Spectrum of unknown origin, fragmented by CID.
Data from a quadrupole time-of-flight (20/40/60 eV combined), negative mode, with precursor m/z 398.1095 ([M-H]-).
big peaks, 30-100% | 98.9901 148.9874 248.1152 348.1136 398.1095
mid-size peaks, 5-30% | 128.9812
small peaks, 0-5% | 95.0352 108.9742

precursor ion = C16H18F2N5O3S-
fragments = 348.1136 C15H18N5O3S-; 248.1152 C11H14N5O2-; 148.9874 C5H3F2OS-
formula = C16H19F2N5O3S
groups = amide, thiophene
smiles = O=C(Nc1ncn(CC(=O)N2CCCCCC2)n1)c1sccc1OC(F)F
